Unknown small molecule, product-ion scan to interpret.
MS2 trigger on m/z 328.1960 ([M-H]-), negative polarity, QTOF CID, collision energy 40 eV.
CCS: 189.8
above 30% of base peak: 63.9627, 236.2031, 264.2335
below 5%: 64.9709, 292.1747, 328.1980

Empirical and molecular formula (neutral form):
C17H31NO3S
Structure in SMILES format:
CCC(C)(C)C1CCC(NC(=O)C2CCS(=O)(=O)CC2)CC1
